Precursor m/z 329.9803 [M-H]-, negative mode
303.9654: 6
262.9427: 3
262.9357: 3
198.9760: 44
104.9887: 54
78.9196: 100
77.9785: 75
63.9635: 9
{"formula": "C12H14BrNO3S", "precursor_ion": "C12H13BrNO3S-", "fragments": "303.9654 C10H11BrNO3S-; 198.9760 C8H8BrO-; 104.9887 C2H3NO2S-; 78.9196 Br-; 77.9785 CH2O2S-; 63.9635 O2S-", "groups": "methoxy; sulfonamide; benzene ring; aryl bromide; alkyne", "smiles": "C#CC(C)NS(=O)(=O)Cc1cc(OC)ccc1Br", "instrument": "Bruker timsTOF Pro 2", "collision_energy": "40 eV", "ccs": "160.9"}
